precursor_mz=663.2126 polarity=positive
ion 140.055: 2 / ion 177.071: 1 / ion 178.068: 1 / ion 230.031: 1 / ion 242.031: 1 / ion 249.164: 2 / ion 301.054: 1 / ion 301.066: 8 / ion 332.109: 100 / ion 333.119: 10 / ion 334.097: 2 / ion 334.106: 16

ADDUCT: [2M+H]+
NEUTRAL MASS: 331.1024
FORMULA: C13H21N3O3S2
FRAGMENTS: 332.109 C13H22N3O3S2+, 301.066 C12H17N2O3S2+
RDBE: 5
SMILES: CNCC1CCCN1S(=O)(=O)c1ccc(CNC(C)=O)s1
INSTRUMENT: Bruker timsTOF Pro 2
COLLISION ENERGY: 40 eV
CCS: 237.8
